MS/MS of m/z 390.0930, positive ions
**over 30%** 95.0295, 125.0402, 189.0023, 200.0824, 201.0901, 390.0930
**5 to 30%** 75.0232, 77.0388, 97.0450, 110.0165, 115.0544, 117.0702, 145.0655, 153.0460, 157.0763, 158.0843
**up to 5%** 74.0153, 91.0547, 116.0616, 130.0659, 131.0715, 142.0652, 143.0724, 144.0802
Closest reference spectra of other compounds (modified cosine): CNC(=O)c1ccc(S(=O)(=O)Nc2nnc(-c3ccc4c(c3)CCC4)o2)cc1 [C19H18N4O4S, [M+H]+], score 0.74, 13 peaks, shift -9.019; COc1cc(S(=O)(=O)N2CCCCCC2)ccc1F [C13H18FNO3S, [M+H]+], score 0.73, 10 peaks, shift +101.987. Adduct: [M+H]+. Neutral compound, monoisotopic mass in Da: 389.0846. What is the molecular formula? C18H16FN3O4S. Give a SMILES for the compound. COc1cc(S(=O)(=O)Nc2nnc(-c3ccc4c(c3)CCC4)o2)ccc1F. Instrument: Bruker timsTOF Pro 2. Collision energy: stepped 20/40/60 eV. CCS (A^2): 195.5.
